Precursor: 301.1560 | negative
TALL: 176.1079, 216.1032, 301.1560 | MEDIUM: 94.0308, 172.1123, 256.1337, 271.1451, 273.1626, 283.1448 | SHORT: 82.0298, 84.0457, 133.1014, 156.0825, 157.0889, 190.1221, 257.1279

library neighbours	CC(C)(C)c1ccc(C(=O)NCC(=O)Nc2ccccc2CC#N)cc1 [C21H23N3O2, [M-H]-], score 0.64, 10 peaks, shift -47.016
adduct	[M-H]-
formula	C17H22N2O3
smiles	CC(C)(C)c1ccc(C(=O)NCC(=O)NCC#CCO)cc1
instrument	Bruker timsTOF Pro 2
collision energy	stepped 20/40/60 eV
ccs	181.5
